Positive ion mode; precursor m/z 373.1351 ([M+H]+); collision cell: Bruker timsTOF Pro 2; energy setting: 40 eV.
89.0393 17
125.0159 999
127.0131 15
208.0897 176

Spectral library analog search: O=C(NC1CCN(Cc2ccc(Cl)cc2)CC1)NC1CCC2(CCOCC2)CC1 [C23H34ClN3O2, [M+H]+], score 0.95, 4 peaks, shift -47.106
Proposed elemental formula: C17H25ClN2O3S
Structural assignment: O=S(=O)(CC1CCCO1)NC1CCN(Cc2ccc(Cl)cc2)CC1
